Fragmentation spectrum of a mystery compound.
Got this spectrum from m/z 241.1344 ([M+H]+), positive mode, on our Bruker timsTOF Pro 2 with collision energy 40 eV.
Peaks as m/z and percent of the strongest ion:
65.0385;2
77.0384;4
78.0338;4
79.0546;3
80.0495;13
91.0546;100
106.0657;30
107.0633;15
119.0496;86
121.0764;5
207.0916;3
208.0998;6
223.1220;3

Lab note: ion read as [M+H]+, so M = 241.1344 - 1.0073 = 240.1271 Da.
Within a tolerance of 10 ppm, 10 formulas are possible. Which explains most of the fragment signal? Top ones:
C12H17FN2O2 -1.2 ppm, 92%
C7H18ClFN6 +2.4 ppm, 37%
C13H21O2P -3.3 ppm, 77%
C15H16N2O +3.6 ppm, 93%
C14H21ClO -4.0 ppm, 45%
Formula C15H16N2O matches the most product ion signal (+3.6 ppm, 9 rings plus double bonds).
Diagnostic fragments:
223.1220 C15H15N2+, loss of water (H2O)
208.0998 C14H12N2+, loss of CH5O
121.0764 C7H9N2+, loss of C8H8O
119.0496 C8H7O+, loss of C7H10N2
106.0657 C7H8N+, loss of C8H9NO
91.0546 C7H7+, loss of C8H10N2O
80.0495 C5H6N+, loss of C10H11NO
78.0338 C5H4N+, loss of C10H13NO
77.0384 C6H5+, loss of C9H12N2O; phenyl
Observed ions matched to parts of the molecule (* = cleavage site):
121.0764 *NC(C)c1cccnc1
119.0496 *C(=O)c1cccc(C)c1
106.0657 *C(C)c1cccnc1
91.0546 *c1cccc(C)c1
These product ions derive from Cc1cccc(C(=O)NC(C)c2cccnc2)c1, molecular formula C15H16N2O.
